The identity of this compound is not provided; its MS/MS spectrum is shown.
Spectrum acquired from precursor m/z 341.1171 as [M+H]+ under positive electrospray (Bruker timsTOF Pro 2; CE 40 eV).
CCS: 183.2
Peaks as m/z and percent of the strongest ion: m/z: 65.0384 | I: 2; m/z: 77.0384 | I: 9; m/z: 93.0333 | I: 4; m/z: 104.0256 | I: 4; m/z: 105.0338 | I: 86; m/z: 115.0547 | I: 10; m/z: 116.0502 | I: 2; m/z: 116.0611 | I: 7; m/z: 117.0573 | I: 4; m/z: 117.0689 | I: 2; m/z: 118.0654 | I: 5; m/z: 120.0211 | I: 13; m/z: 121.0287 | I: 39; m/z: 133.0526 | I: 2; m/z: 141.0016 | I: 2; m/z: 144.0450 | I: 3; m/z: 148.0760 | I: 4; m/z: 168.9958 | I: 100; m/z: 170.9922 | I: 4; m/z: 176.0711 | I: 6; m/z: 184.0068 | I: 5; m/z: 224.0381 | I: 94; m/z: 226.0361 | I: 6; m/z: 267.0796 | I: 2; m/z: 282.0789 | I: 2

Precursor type [M+H]+; M(neutral) = 341.1171 - 1.0073 = 340.1098 Da.
formula_candidates=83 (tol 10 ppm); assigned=C15H20N2O5S; error=+1.6 ppm; rdbe=7
Observed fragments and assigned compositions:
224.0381 C10H10NO3S+, loss of C5H11NO2
184.0068 C7H6NO3S+, loss of C8H15NO2
176.0711 C10H10NO2+, loss of C5H11NO3S
168.9958 C7H5O3S+, loss of C8H16N2O2
148.0760 C9H10NO+, loss of C6H11NO4S
118.0654 C8H8N+, loss of C7H13NO5S
117.0573 C8H7N+, loss of C7H14NO5S
105.0338 C7H5O+, loss of C8H16N2O4S; benzoyl
77.0384 C6H5+, loss of C9H16N2O5S; phenyl
Q: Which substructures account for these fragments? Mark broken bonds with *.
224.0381 *C(=O)c1cccc(S(=O)(=O)NCC=C)c1
168.9958 *C(=O)c1cccc(S(*)(=O)=O)c1
105.0338 *C(=O)c1cccc(*)c1
77.0384 *c1cccc(*)c1
This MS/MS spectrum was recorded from C=CCNS(=O)(=O)c1cccc(C(=O)NCC2OCCCO2)c1, which has the formula C15H20N2O5S.
